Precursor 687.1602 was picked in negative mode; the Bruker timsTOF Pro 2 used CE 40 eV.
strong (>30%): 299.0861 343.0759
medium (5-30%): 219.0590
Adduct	[2M-H]-
Formula	C17H16N2O4S
Smiles	CC1CCc2c(sc3ncn(Cc4cc(C(=O)O)co4)c(=O)c23)C1
